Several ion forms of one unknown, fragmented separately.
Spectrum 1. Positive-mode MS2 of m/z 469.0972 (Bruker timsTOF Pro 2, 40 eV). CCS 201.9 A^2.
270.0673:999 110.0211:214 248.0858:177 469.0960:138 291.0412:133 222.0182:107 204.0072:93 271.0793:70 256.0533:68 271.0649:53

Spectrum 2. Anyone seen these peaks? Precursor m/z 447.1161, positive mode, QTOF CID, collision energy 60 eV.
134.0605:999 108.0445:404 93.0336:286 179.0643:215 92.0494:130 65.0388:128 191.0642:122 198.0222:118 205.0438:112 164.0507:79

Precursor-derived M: 446.1080 from 469.0972 as [M+Na]+; 446.1088 from 447.1161 as [M+H]+.
Formula: C20H22N4O4S2
Fragments: from the [M+H]+ precursor, 198.0222 C8H8NO3S+; 191.0642 C10H11N2S+; 179.0643 C9H11N2S+; 134.0605 C8H8NO+; 92.0494 C6H6N+
Smiles: CC(=O)Nc1ccc(S(=O)(=O)N(C)CC(=O)Nc2nc3c(C)cc(C)cc3s2)cc1
Name: N-(4,6-dimethyl-1,3-benzothiazol-2-yl)-2-(N-methyl-4-acetamidobenzenesulfonamido)acetamide
